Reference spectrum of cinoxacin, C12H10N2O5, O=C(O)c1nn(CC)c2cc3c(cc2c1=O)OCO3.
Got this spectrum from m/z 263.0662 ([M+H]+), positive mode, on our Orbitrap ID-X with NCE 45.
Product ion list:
131.0604/42, 132.0443/29, 133.0283/31, 134.0236/42, 161.0347/252 <C8H5N2O2+>, 189.0297/1000 <C9H5N2O3+>, 189.0660/31 <C10H9N2O2+>, 207.0405/556 <C9H7N2O4+>, 217.0612/867 <C11H9N2O3+>, 235.0719/397 <C11H11N2O4+>, 263.0670/164 <C12H11N2O5+>.
